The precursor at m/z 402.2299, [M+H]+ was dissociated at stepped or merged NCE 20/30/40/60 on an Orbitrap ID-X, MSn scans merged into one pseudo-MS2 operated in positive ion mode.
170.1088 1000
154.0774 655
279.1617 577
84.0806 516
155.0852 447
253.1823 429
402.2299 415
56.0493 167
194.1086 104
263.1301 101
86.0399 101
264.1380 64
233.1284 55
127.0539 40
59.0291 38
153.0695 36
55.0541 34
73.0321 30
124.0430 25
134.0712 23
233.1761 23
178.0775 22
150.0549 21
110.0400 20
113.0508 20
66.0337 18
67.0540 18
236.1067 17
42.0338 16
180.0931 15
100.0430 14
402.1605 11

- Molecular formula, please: C21H28FN5O2
- SMILES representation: COc1cccc(NC(=O)N2CCCC(N(C)c3ncnc(C(C)C)c3F)C2)c1
